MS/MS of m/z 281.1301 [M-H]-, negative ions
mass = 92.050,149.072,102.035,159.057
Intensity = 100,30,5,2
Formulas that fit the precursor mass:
C11H24Cl2N4 (-1.5 ppm), C17H18N2O2 (+1.9 ppm), C7H16F2N8O2 (+3.4 ppm), C12H18F4N2O (+6.6 ppm), C12H24FO4P (-8.0 ppm); 22 CHNOPSFCl formulas within 10 ppm
Q: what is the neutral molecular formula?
C17H18N2O2
Formula, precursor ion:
C17H17N2O2-
Note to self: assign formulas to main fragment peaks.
149.072 C8H9N2O-, 102.035 C7H4N-, 92.050 C6H6N-
Please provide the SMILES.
CNC(=O)c1ccccc1NC(=O)CCc1ccccc1
MS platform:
Bruker timsTOF Pro 2
CE:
40 eV
Collision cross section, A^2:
170.4
